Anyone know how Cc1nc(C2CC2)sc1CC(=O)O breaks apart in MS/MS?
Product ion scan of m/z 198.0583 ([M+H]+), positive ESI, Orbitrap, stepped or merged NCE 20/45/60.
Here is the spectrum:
Strong at m/z 138.037 153.060 198.058.
Medium at m/z 70.995 85.010 152.053.
Weak at m/z 68.049.
